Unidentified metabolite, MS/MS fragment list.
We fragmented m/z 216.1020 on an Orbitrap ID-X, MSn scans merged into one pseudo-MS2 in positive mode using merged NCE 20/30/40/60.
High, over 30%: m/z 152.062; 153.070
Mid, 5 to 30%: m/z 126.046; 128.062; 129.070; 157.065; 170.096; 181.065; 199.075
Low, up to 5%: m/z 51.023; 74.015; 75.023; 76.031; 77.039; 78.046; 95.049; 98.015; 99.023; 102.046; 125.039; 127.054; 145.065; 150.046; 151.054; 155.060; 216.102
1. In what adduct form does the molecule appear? [M+H]+
2. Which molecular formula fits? C13H13NO2
3. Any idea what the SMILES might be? c1ccc2ccccc2c1CC(N)C(=O)O
